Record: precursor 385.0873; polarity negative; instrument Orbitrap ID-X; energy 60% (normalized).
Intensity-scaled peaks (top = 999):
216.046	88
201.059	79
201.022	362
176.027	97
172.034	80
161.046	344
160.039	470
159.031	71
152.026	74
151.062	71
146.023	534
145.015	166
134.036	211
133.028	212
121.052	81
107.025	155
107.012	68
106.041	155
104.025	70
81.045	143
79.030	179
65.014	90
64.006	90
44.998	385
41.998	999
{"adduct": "[M+HCOO]-", "fragments": "161.046 C7H5N4O-, 160.039 C7H4N4O-, 146.023 C6H2N4O-, 134.036 C6H4N3O-, 107.025 C5H3N2O-, 106.041 C5H4N3-, 79.030 C4H3N2-, 41.998 CNO-", "diagnostic_ions": "41.998 = cyanate", "formula": "C15H15ClF2N4O", "rdbe": "9", "groups": "urea; benzene ring; pyrazole; aryl chloride", "name": "3-(4-chlorophenyl)-N-[5-(difluoromethyl)-1-methyl-1H-pyrazol-4-yl]azetidine-1-carboxamide", "smiles": "Cn1ncc(NC(=O)N2CC(c3ccc(Cl)cc3)C2)c1C(F)F"}
